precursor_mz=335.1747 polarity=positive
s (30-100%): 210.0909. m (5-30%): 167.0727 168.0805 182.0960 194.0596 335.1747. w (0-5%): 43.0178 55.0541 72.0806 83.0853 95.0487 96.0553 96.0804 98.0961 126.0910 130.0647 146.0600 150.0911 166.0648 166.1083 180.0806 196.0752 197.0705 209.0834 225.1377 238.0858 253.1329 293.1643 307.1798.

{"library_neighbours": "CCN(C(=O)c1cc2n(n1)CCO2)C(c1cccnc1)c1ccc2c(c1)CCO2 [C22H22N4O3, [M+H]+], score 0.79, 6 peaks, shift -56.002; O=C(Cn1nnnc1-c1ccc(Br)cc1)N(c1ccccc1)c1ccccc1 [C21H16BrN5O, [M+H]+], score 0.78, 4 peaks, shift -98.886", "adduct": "[M+H]+", "neutral_mass": "334.1681", "formula": "C21H22N2O2", "fragments": "210.0909 C14H12NO+, 182.0960 C13H12N+, 168.0805 C12H10N+", "name": "azepan-1-yl[2-(5-methylfuran-2-yl)quinolin-4-yl]methanone", "smiles": "Cc1ccc(-c2cc(C(=O)N3CCCCCC3)c3ccccc3n2)o1", "instrument": "Orbitrap ID-X", "collision_energy": "NCE 60"}
